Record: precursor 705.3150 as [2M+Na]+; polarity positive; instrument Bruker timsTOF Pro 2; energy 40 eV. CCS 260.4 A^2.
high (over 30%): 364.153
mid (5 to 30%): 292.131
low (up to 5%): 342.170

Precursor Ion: C40H46N2NaO8+
Formula: C20H23NO4
Rdbe: 10
Smiles: Cc1ccc(C(C)C(=O)Nc2ccc(C)c(OC(C)C(=O)O)c2)cc1
